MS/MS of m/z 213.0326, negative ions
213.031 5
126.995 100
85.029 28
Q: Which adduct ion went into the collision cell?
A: [M-H]-
Q: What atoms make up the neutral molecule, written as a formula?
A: C10H11ClO3
Q: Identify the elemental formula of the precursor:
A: C10H10ClO3-
Q: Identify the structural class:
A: Phenoxyacetic acid derivatives
Q: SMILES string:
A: CC(C)(Oc1ccc(Cl)cc1)C(=O)O
Q: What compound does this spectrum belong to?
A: clofibric acid
Q: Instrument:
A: Orbitrap ID-X
Q: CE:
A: 15% (normalized)
